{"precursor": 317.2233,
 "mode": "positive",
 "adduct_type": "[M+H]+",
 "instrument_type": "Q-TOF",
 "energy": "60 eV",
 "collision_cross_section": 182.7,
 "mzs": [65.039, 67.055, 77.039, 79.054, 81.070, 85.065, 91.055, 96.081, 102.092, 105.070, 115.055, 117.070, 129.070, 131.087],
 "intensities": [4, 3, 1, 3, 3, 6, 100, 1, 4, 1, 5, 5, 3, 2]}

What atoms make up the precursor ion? C19H29N2O2+
Note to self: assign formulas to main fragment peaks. 117.070 C9H9+; 115.055 C9H7+; 91.055 C7H7+; 85.065 C5H9O+; 65.039 C5H5+
Identify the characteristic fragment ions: 91.055 = benzyl/tropylium
Proposed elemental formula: C19H28N2O2
Number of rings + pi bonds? 7
What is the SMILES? O=C(CNC1CCCC1Cc1ccccc1)NC1CCOCC1
Name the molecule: 2-[(2-benzylcyclopentyl)amino]-N-(oxan-4-yl)acetamide
